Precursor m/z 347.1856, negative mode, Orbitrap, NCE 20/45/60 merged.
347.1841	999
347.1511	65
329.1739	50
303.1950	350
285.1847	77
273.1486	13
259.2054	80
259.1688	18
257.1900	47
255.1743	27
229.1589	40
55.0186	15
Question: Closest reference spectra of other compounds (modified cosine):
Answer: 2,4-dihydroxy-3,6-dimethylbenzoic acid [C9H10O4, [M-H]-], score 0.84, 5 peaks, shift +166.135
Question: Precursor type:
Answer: [M-H]-
Question: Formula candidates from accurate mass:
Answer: C14H29N4O4P (+0.7 ppm), C15H28F4O4 (+1.4 ppm), C14H21FN10 (-1.7 ppm), C20H28O5 (-2.3 ppm); 16 CHNOPSFCl formulas within 5 ppm
Question: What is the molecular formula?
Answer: C20H28O5
Question: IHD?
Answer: 7
Question: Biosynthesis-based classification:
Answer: Terpenoids > Diterpenoids
Question: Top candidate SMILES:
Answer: C=C1CC23CC1CCC2C1(C)CCC(O)C(C)(C(=O)O)C1C3C(=O)O
Question: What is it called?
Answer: Gibberellin A14
